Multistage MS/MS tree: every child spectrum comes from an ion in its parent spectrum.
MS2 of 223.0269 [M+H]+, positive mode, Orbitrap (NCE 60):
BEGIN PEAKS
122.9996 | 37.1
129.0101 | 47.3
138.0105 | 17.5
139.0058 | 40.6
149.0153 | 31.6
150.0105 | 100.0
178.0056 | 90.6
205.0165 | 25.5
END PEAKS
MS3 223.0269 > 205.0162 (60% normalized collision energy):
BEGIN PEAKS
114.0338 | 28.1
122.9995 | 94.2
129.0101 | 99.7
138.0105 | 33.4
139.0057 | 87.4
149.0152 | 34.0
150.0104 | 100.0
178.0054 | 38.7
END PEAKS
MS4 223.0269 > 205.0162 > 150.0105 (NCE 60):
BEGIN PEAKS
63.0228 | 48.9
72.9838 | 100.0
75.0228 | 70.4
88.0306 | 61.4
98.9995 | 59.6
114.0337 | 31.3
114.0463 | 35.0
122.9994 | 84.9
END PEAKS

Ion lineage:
C10H8ClN2O2+ -(H2O)-> C10H6ClN2O+ -(C2HNO)-> C8H5ClN+
FORMULA: C10H7ClN2O2
SMILES: O=C(O)c1cn[nH]c1-c1cccc(Cl)c1
NAME: 5-(3-chlorophenyl)-1H-pyrazole-4-carboxylic acid
